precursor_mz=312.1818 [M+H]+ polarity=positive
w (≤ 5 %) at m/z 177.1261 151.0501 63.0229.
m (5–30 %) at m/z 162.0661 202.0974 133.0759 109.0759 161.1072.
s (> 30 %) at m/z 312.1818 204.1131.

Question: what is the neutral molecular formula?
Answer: C17H21N5O
Question: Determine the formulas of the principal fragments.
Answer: 204.1131 C11H14N3O+; 202.0974 C11H12N3O+; 162.0661 C8H8N3O+
Question: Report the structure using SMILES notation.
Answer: CCc1cc(C(=O)NCc2ccnc(N3CCCC3)c2)ncn1
Question: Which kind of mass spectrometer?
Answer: Orbitrap ID-X, MSn scans merged into one pseudo-MS2
Question: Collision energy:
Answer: stepped or merged NCE 20/40/60
